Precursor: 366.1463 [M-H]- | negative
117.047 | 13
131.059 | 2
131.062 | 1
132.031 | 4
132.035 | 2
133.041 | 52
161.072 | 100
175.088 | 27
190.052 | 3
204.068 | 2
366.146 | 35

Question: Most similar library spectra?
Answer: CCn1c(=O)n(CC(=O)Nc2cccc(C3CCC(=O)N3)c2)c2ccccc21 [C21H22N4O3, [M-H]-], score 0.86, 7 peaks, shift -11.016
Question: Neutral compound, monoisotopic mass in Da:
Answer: 367.1532
Question: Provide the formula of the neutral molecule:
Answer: C20H21N3O4
Question: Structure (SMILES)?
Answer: CCn1c(=O)n(CC(=O)NCc2ccc(C(=O)OC)cc2)c2ccccc21
Question: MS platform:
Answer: Bruker timsTOF Pro 2
Question: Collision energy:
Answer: 20/40/60 eV combined
Question: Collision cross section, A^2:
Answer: 193.7
